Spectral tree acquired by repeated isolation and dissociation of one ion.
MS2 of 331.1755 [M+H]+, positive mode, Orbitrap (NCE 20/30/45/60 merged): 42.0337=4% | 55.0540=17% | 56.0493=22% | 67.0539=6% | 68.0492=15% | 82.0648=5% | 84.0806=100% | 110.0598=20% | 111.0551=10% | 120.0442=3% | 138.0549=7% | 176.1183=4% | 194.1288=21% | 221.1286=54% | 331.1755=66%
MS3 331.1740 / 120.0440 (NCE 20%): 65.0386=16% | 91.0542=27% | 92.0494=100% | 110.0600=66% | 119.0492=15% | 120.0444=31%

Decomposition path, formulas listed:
C17H23N4O3+, minus C10H17N3O2 gives C7H6NO+
{"formula": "C17H22N4O3", "smiles": "Cc1onc(C)c1CC(=O)N1CCC(COc2ccc(C)nn2)C1"}
